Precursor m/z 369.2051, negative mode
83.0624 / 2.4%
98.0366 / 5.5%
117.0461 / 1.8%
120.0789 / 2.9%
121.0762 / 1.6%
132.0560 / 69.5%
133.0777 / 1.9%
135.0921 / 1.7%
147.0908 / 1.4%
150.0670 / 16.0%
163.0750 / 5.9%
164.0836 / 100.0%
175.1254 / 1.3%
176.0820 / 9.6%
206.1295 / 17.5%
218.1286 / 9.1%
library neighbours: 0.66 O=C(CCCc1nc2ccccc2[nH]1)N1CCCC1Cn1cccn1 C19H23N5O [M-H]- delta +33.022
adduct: [M-H]-
candidate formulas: C16H35O7P (+0.9 ppm), C19H26N6O2 (+1.8 ppm), C18H30F4O3 (-2.0 ppm), C14H26F4N6O (+5.3 ppm), C17H25F3N6 (+8.4 ppm); 50 CHNOPSFCl formulas within 10 ppm
formula: C19H26N6O2
fragments: 206.1295 C11H16N3O-; 176.0820 C9H10N3O-; 164.0836 C8H10N3O-; 150.0670 C7H8N3O-; 132.0560 C7H6N3-
smiles: CNc1ncccc1C(=O)N1CCC(C2CC2)C1c1n[nH]c(=O)n1C(C)C
instrument: Bruker timsTOF Pro 2
collision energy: 40 eV
ccs: 193.0
